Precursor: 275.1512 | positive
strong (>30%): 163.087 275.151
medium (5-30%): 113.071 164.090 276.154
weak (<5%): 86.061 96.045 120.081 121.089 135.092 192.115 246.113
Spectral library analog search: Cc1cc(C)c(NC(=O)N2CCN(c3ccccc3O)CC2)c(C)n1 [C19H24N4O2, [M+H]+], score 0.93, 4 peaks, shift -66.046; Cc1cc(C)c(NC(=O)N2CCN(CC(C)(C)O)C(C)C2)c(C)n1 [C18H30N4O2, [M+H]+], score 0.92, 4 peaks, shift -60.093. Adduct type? [M+H]+. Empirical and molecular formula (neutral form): C14H18N4O2. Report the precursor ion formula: C14H19N4O2+. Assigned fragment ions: 163.087 C9H11N2O+; 135.092 C8H11N2+; 113.071 C5H9N2O+. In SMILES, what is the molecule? CCC(NC(=O)Nc1c(C)noc1C)c1ccncc1. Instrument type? Bruker timsTOF Pro 2. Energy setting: 20 eV. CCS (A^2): 169.7.
